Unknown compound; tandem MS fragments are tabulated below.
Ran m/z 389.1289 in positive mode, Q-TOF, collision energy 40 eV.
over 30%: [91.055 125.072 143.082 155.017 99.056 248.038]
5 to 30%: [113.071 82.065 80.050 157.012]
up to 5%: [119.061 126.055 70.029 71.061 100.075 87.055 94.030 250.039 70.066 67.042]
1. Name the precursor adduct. [M+H]+
2. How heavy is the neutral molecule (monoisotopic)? 388.1205
3. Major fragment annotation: 155.017 C7H7O2S+, 125.072 C6H9N2O+, 91.055 C7H7+
4. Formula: C18H20N4O4S
5. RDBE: 11
6. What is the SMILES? Cc1ccc(S(=O)(=O)n2ccc(C(=O)N3CC(N4CCNC4=O)C3)c2)cc1
